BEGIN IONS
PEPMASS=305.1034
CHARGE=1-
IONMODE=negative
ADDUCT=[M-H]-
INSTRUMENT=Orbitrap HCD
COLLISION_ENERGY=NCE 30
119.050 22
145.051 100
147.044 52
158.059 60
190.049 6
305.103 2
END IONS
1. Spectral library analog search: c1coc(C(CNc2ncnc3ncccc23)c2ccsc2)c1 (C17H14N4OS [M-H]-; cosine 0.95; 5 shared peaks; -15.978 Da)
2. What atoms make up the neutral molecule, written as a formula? C17H14N4O2
3. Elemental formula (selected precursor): C17H13N4O2-
4. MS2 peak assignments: 158.059 C8H6N4-, 147.044 C9H7O2-, 145.051 C7H5N4-, 119.050 C8H7O-
5. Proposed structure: o1cccc1C(CNc1ncnc2cnccc12)c1ccco1
6. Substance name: N-[2,2-Bis(furan-2-yl)ethyl]pyrido[3,4-d]pyrimidin-4-amine
